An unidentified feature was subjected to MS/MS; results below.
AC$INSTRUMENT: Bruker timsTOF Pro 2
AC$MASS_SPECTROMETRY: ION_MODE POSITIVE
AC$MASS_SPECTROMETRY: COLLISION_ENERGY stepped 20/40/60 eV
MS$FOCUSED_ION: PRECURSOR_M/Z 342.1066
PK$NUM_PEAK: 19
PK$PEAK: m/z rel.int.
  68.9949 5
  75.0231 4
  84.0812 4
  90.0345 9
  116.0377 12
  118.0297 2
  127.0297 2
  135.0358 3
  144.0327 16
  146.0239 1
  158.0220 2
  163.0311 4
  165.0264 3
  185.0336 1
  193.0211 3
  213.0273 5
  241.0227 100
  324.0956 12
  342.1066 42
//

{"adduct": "[M+H]+", "fragments": "324.0956 C15H13F3N3O2+, 241.0227 C10H4F3N2O2+, 68.9949 CF3+", "diagnostic_ions": "84.0812 = tetrahydropyridinium (piperidine type)", "formula": "C15H14F3N3O3", "rdbe": "9", "groups": "amide; alcohol; benzene ring; piperidine; trifluoromethyl", "smiles": "O=C(c1ccc(-c2noc(C(F)(F)F)n2)cc1)N1CCCC(O)C1"}
